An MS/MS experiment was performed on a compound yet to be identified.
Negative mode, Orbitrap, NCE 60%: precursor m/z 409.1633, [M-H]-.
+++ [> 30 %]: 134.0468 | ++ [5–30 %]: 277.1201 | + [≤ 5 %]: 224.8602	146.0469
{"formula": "C20H22N6O4", "smiles": "OCC1OC(n2cnc3c(NCCc4c[nH]c5ccccc45)ncnc32)C(O)C1O", "name": "A2AR-agonist-1"}
